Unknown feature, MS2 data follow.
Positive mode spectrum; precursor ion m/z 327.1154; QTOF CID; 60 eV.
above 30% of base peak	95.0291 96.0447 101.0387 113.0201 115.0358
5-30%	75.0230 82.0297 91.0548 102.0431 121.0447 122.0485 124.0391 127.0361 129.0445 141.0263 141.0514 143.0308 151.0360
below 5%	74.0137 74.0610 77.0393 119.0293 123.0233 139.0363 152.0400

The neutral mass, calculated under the [M+H]+ assumption, is 327.1154 - 1.0073 = 326.1081 Da.
A 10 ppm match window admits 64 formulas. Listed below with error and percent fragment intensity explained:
C15H16F2N2O4 +1.0 ppm, 78%
C16H12F2N6 -3.2 ppm, 74%
C9H17F2N6O3P +4.1 ppm, 74%
Formula C15H16F2N2O4 matches the most product ion signal (+1.0 ppm, 8 rings plus double bonds).
Formulas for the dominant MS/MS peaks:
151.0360 C9H5F2+, loss of C6H12N2O4
124.0391 C6H6NO2+, loss of C9H11F2NO2
121.0447 C8H6F+, loss of C7H11FN2O4
115.0358 C6H5F2+, loss of C9H12N2O4
113.0201 C6H3F2+, loss of C9H14N2O4
96.0447 C5H6NO+, loss of C10H11F2NO3
95.0291 C6H4F+, loss of C9H13FN2O4
Assign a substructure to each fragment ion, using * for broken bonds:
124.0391 *C(=O)Cc1cc(C)on1
115.0358 *c1ccc(F)c(F)c1
113.0201 *c1ccc(F)c(F)c1
96.0447 *Cc1cc(C)on1
Taken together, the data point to Cc1cc(CC(=O)NCC(O)COc2ccc(F)c(F)c2)no1 (C15H16F2N2O4).
